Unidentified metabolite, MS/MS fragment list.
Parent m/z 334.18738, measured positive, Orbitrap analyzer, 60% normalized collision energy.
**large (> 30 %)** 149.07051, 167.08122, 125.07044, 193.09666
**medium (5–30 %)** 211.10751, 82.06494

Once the [M+H]+ adduct is accounted for, M = 334.18738 - 1.0073 = 333.1801 Da.
13 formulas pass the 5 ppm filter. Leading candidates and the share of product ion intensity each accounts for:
C16H23N5O3 0.0 ppm, 100%
C11H24ClN9O +2.6 ppm, 64%
C10H24N9O2P +3.1 ppm, 100%
C13H24FN5O4 -3.4 ppm, 50%
Fragment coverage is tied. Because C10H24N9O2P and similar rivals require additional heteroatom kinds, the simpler C16H23N5O3 is chosen (0.0 ppm; RDBE 8).
Observed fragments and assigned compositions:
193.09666 C10H13N2O2+, loss of C6H11N3O
167.08122 C8H11N2O2+, loss of C8H13N3O
149.07051 C8H9N2O+, loss of C8H15N3O2
125.07044 C6H9N2O+, loss of C10H15N3O2
82.06494 C5H8N+, loss of C11H16N4O3
Structural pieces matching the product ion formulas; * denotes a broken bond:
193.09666 *C(=O)c1nn(C)c2c1CC(C)OC2C
125.07044 *CCC1C(=O)NN=C1C
Record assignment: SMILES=CC1=NNC(=O)C1CCNC(=O)c1nn(C)c2c1CC(C)OC2C; formula=C16H23N5O3
Stereoisomers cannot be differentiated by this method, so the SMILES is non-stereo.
